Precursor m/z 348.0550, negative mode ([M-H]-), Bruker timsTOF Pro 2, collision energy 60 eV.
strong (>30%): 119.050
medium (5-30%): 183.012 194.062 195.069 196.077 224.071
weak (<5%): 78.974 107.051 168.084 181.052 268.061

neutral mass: 349.0620
precursor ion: C16H14NO6S-
fragments: 183.012 C8H7O3S-; 119.050 C8H7O-
formula: C16H15NO6S
rdbe: 10
groups: carboxylic acid, methoxy, aniline nitrogen, sulfonamide, benzene ring
name: 3-(1,3-dihydro-2-benzofuran-5-sulfonamido)-4-methoxybenzoic acid
smiles: COc1ccc(C(=O)O)cc1NS(=O)(=O)c1ccc2c(c1)COC2
